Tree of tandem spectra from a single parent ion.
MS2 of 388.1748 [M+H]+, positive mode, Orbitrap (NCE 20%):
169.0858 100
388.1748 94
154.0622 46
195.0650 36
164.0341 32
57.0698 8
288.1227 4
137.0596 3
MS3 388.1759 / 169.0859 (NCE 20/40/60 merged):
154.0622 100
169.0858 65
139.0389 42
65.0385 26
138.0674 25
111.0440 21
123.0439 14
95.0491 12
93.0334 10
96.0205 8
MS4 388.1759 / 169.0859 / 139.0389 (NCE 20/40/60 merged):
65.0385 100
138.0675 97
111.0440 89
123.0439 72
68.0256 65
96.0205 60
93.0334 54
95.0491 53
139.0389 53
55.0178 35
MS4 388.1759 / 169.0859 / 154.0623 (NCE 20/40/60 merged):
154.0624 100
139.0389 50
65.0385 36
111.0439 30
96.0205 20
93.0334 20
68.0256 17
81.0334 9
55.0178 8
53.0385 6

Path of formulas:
C21H26NO6+, minus C12H13NO3 gives C9H13O3+, minus C2H6 gives C7H7O3+
C21H26NO6+, minus C12H13NO3 gives C9H13O3+, minus CH3 gives C8H10O3+
Question: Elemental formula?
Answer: C21H25NO6
Question: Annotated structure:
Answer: COc1cc(C(=O)Nc2ccc(C(=O)OCC(C)C)cc2)cc(OC)c1OC
